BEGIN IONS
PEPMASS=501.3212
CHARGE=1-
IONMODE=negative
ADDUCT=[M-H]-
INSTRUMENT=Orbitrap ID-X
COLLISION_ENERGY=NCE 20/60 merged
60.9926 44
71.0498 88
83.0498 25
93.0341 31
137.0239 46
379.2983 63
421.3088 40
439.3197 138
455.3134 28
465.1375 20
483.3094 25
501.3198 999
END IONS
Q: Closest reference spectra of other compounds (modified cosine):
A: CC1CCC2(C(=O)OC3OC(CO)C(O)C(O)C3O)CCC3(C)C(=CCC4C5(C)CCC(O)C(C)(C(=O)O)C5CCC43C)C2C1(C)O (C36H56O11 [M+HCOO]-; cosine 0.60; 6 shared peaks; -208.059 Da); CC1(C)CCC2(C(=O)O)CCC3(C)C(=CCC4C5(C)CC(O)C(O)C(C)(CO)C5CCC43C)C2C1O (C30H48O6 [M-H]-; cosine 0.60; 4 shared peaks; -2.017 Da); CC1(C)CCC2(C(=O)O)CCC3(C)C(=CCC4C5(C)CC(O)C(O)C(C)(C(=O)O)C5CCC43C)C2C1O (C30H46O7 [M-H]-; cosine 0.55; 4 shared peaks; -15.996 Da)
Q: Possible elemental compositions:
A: C19H48ClN8O3P (+1.8 ppm), C30H46O6 (-1.9 ppm), C23H43F5N4O2 (-4.3 ppm); 49 CHNOPSFCl formulas within 5 ppm
Q: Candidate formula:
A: C30H46O6
Q: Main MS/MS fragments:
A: 439.3197 C29H43O3-; 421.3088 C29H41O2-; 379.2983 C27H39O-; 93.0341 C6H5O-; 71.0498 C4H7O-
Q: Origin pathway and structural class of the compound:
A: Terpenoids; Triterpenoids
Q: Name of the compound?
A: Ilexgenin A
Q: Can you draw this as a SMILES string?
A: OC(=O)C1(C)C(O)CCC2(C)C1CCC1(C)C2CC=C2C3C(C(=O)O)(CCC(C)C3(C)O)CCC21C
